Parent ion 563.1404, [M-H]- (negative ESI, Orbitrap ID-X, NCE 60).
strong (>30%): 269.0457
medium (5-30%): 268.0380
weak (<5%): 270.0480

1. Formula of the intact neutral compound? C26H28O14
2. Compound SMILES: O=c1cc(-c2ccc(O)cc2)oc2cc(OC3OC(CO)C(O)C(O)C3OC3OCC(O)(CO)C3O)cc(O)c12
3. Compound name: apiin
